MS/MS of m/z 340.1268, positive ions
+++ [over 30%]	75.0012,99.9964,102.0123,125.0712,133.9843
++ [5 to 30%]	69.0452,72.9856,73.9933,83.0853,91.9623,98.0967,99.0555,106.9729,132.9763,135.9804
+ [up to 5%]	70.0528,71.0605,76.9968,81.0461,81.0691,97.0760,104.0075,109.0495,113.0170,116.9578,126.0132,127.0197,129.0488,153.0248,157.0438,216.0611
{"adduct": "[M+H]+", "candidate_formulas": "C8H20F3N5O4S (+2.1 ppm), C14H21N5OS2 (+2.3 ppm), C14H21F3NO3P (-4.7 ppm), C8H17F4N5O5 (+8.7 ppm), C12H21NO10 (+8.8 ppm); 63 CHNOPSFCl formulas within 10 ppm", "formula": "C14H21N5OS2", "fragments": "133.9843 C2H4N3S2+; 125.0712 C6H9N2O+; 99.9964 C2H2N3S+", "smiles": "CCc1nnc(C(C)Sc2nnc(NC3CCCCC3)s2)o1", "instrument": "Bruker timsTOF Pro 2", "collision_energy": "60 eV", "ccs": "185.1"}
